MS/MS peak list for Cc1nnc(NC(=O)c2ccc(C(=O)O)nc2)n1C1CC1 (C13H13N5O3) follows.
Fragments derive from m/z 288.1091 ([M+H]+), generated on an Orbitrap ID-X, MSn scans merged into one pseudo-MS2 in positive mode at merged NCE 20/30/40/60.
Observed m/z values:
BEGIN PEAKS
51.0229/19
78.0336/37 C5H4N+
106.0286/27 C6H4NO+
165.0770/24 C7H9N4O+
242.1036/100 C12H12N5O+
244.1193/58 C12H14N5O+
260.1141/38 C12H14N5O2+
288.1094/55 C13H14N5O3+
END PEAKS
